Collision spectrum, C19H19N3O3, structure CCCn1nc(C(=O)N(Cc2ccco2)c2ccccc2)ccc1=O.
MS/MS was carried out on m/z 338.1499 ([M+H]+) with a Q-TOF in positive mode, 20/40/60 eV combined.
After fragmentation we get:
- 80.014  7% [C4H2NO+]
- 81.034  85% [C5H5O+]
- 95.061  6% [C5H7N2+]
- 96.040  5%
- 97.040  10% [C4H5N2O+]
- 110.048  5% [C5H6N2O+]
- 123.019  4% [C5H3N2O2+]
- 123.056  13% [C6H7N2O+]
- 137.072  5% [C7H9N2O+]
- 138.079  7% [C7H10N2O+]
- 165.066  14% [C8H9N2O2+]
- 228.077  5% [C12H10N3O2+]
- 257.117  5%
- 270.124  8% [C15H16N3O2+]
- 338.151  100% [C19H20N3O3+]
CCS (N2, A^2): 180.7
